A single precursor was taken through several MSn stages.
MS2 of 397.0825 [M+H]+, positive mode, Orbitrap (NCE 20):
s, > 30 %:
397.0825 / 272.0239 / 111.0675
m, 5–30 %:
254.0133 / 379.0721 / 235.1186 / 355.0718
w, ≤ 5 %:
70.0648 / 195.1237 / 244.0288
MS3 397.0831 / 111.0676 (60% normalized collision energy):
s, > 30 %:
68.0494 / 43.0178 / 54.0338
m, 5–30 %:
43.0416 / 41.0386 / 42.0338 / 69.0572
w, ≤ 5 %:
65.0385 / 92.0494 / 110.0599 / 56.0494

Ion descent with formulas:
C17H19Cl2N4O3+, minus C11H10Cl2N3O2 gives C6H9NO+
Assigned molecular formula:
C17H18Cl2N4O3
Annotated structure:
CC(=O)Nc1cnn(C2CCN(C(=O)COc3ccc(Cl)cc3Cl)C2)c1
